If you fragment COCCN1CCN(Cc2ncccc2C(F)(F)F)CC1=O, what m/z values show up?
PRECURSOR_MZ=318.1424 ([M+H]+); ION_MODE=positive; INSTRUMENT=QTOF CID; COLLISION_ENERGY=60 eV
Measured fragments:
MZ = 70.066; 85.077; 98.084; 102.092; 110.041; 117.051; 126.079; 133.027; 137.051; 140.031; 148.037; 160.037; 161.045; 163.066; 174.053; 203.080
int = 13; 39; 15; 20; 14; 19; 43; 25; 37; 33; 55; 100; 73; 20; 65; 17
label = C4H8N+; C4H9N2+; C5H10N2+; C5H12NO+; C6H5FN+; -; C6H10N2O+; -; C7H6FN2+; C7H4F2N+; C6H5F3N+; C7H5F3N+; C7H6F3N+; C9H8FN2+; C8H7F3N+; C9H10F3N2+
